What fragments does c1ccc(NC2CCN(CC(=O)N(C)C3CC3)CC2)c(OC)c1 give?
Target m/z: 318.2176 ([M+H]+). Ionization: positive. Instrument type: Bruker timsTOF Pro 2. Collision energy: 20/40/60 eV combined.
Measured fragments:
82.0660|0.03[C5H8N+] 84.0817|0.39[C5H10N+] 96.0813|0.70[C6H10N+] 124.0764|0.05[C7H10NO+] 141.1028|0.04[C7H13N2O+] 144.0808|0.02[C10H10N+] 146.0607|0.03[C9H8NO+] 161.0837|0.08[C10H11NO+] 176.1077|0.21[C11H14NO+] 195.1497|1.00[C11H19N2O+] 219.1499|0.11[C13H19N2O+] 318.2179|0.54[C18H28N3O2+]
CCS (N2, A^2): 180.2
